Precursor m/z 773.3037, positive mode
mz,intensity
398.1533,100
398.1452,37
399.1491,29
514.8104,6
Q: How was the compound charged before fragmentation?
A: [2M+Na]+
Q: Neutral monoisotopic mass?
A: 375.1583
Q: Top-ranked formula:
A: C22H21N3O3
Q: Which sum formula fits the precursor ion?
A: C44H42N6NaO6+
Q: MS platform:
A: Bruker timsTOF Pro 2
Q: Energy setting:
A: 40 eV
Q: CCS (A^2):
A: 280.4
